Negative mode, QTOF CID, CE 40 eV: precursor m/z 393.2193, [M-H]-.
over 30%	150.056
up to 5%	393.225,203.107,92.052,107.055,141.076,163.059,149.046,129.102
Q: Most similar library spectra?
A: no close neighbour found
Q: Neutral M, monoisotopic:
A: 394.2256
Q: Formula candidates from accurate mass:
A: C24H30N2O3 (+2.4 ppm), C19H36FO5P (-4.7 ppm), C21H32ClFN4 (-8.6 ppm); 54 CHNOPSFCl formulas within 10 ppm
Q: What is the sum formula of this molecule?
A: C24H30N2O3
Q: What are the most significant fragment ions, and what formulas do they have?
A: 203.107 C13H15O2-; 150.056 C8H8NO2-
Q: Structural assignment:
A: CC(C)CC(C(=O)NC1CCCc2ccccc21)N1C(=O)C2CC=CCC2C1=O
